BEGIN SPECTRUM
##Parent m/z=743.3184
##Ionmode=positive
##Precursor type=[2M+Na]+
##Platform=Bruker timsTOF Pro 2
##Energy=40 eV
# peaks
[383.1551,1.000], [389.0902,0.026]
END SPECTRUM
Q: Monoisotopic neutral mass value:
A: 360.1649
Q: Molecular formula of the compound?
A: C20H22F2N2O2
